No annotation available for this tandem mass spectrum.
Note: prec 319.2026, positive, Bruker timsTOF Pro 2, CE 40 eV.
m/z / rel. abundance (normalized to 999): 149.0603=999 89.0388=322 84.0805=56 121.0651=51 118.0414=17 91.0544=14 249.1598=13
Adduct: [M+H]+
Neutral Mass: 318.1943
Precursor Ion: C18H27N2O3+
Fragments: 149.0603 C9H9O2+; 89.0388 C7H5+; 84.0805 C5H10N+
Diagnostic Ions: 84.0805 = tetrahydropyridinium (piperidine type)
Formula: C18H26N2O3
Rdbe: 7
Groups: amide, methoxy, benzene ring, piperidine
Smiles: CC(C)C(=O)N1CCC(NC(=O)c2ccc(COC)cc2)CC1
Name: 4-(methoxymethyl)-N-[1-(2-methylpropanoyl)piperidin-4-yl]benzamide
